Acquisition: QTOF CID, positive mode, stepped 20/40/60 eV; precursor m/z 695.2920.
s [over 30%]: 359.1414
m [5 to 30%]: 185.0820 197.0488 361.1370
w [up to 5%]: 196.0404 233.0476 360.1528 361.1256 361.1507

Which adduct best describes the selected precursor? [2M+Na]+
Top-ranked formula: C17H24N2O3S
Molecule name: 3-{[(cyclopentylcarbamoyl)methanesulfinyl]methyl}-N,N-dimethylbenzamide
Best-matching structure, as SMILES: C1(NC(=O)CS(=O)Cc2cccc(C(=O)N(C)C)c2)CCCC1
